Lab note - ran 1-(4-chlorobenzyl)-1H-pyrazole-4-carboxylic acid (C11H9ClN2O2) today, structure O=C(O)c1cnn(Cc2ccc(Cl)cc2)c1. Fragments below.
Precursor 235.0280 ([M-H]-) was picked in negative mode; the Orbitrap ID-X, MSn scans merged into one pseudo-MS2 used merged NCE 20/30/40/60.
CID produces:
# S [> 30 %]
125.0159 [C7H6Cl-] / 191.0377 [C10H8ClN2-]
# M [5–30 %]
65.0140 [C3HN2-] / 111.0006 [C6H4Cl-] / 235.0275 [C11H8ClN2O2-]
# W [≤ 5 %]
79.0300 [C4H3N2-]
